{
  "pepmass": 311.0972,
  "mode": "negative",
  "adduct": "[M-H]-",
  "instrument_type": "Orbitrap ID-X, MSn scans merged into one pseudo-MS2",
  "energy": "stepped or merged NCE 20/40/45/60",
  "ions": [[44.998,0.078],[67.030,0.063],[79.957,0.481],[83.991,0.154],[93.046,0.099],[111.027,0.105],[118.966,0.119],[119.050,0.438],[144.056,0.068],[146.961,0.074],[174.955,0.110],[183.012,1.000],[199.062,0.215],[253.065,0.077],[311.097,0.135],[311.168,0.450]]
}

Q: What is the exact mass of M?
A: 312.1045
Q: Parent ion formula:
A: C16H15N4OS-
Q: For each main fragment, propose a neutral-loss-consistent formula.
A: 199.062 C10H7N4O-, 144.056 C8H6N3-, 111.027 C6H7S-
Q: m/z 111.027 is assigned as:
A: C6H7S-
Q: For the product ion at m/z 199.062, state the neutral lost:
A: C6H8S
Q: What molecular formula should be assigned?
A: C16H16N4OS
Q: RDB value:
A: 11
Q: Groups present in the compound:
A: amide; pyridine; thiophene; imidazole
Q: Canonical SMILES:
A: Cc1cc(C(=O)NCc2ccc(-n3ccnc3)nc2)sc1C
